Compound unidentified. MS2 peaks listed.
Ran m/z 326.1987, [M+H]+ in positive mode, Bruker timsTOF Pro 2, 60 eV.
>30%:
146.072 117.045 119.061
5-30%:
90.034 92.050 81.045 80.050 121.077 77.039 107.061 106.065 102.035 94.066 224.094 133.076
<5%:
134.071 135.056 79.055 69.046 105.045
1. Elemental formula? C18H23N5O
2. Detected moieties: alcohol; nitrile; pyridine; pyrrolidine; pyrazole
3. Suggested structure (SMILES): Cc1ccnc(N2CC(CO)C(c3cnn(C(C)C)c3)C2)c1C#N
